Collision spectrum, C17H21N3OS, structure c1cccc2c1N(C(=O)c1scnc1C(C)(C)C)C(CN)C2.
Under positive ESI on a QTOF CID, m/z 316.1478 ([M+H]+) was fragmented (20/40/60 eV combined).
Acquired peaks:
strong (>30%): 316.149 168.049 140.054
medium (5-30%): 299.123 150.038 132.081 113.043 96.082
weak (<5%): 126.037 126.002 125.030 107.074 106.066 79.055 77.039
CCS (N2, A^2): 176.5
